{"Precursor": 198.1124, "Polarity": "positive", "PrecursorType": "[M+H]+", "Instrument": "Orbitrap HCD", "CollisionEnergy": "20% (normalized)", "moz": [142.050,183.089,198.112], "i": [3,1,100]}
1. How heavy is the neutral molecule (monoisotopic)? 197.1052
2. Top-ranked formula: C10H15NO3
3. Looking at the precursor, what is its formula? C10H16NO3+
4. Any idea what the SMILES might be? CC(C)(C)c1nc(C)c(CC(=O)O)o1
5. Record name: 2-(2-tert-butyl-4-methyl-1,3-oxazol-5-yl)acetic acid
